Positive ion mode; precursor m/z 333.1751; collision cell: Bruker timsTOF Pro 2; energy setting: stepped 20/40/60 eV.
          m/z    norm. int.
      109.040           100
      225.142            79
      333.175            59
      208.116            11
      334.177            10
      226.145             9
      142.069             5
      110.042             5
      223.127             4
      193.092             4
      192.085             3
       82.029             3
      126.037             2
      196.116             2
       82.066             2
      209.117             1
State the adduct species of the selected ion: [M+H]+. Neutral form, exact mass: 332.1671. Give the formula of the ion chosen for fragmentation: C17H25N4OS+. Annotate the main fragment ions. 225.142 C12H21N2S+, 208.116 C12H18NS+, 109.040 C5H5N2O+. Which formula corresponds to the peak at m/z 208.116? C12H18NS+. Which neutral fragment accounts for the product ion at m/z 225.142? C5H4N2O. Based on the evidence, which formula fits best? C17H24N4OS. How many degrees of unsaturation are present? 8. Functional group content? amide; piperidine; pyrazole; thiazole. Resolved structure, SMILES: Cc1[nH]ncc1C(=O)N1CCC(c2nc(C(C)(C)C)cs2)CC1.
